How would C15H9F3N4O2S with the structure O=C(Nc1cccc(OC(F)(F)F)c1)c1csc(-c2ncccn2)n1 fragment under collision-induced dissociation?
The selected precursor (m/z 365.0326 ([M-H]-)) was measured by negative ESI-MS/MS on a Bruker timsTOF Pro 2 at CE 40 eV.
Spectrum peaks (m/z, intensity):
<pre>
84.9907/28 <CF3O->,
162.0136/100 <C7H4N3S->,
176.0326/12 <C7H5F3NO->,
200.0336/5
</pre>
